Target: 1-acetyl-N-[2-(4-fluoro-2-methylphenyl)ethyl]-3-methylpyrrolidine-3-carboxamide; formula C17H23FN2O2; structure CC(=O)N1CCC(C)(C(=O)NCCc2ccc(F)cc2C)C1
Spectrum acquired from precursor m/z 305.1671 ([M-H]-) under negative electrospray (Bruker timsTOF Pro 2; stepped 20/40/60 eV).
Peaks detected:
{263.1572, 100}
{305.1679, 55}
{123.0620, 42}
{127.0879, 9}
{220.1145, 6}
{84.0461, 2}
